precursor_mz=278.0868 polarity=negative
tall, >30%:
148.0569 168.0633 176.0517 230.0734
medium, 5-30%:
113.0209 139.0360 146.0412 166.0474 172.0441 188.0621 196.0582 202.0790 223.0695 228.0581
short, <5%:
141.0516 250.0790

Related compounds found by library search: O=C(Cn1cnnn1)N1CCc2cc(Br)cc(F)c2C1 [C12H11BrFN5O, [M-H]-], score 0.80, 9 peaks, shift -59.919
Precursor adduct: [M-H]-
Formulas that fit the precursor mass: C12H11F2N5O (+3.3 ppm), C8H16F3NO6 (+4.0 ppm), C13H20Cl2FN (-5.8 ppm), C15H10FN5 (+7.4 ppm); 25 CHNOPSFCl formulas within 10 ppm
Formula: C12H11F2N5O
For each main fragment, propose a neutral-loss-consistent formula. 176.0517 C10H7FNO-, 168.0633 C9H8F2N-, 148.0569 C9H7FN-
Best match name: 1-(5,8-difluoro-1,2,3,4-tetrahydroisoquinolin-2-yl)-2-(1H-1,2,3,4-tetrazol-1-yl)ethan-1-one
Structure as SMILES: O=C(Cn1cnnn1)N1CCc2c(F)ccc(F)c2C1
Instrument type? Bruker timsTOF Pro 2
Energy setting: 20 eV
CCS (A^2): 159.9
